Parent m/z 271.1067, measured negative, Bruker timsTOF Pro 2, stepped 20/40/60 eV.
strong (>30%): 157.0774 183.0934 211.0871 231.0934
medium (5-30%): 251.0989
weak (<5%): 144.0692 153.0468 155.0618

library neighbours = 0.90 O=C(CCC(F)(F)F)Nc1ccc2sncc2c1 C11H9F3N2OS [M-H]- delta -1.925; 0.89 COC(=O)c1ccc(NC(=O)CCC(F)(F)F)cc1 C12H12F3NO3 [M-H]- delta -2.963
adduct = [M-H]-
neutral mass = 272.1136
formula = C13H15F3N2O
precursor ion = C13H14F3N2O-
fragments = 251.0989 C13H13F2N2O-, 231.0934 C13H12FN2O-, 211.0871 C13H11N2O-, 157.0774 C10H9N2-, 155.0618 C10H7N2-
smiles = O=C(CCC(F)(F)F)Nc1ccc2c(c1)CCCN2
